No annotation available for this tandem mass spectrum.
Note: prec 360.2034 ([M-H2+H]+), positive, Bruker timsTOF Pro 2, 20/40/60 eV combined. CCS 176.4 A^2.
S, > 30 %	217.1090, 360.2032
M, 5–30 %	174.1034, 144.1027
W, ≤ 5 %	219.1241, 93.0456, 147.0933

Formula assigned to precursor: C18H26N5O3+
Assignment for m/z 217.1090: C11H13N4O+
Precursor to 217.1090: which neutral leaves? C7H13NO2
Molecular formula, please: C18H27N5O3
Write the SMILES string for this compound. Cc1cc(CNC(=O)N2CCCC(C)(C(=O)O)C2)nc(N2CCCC2)n1
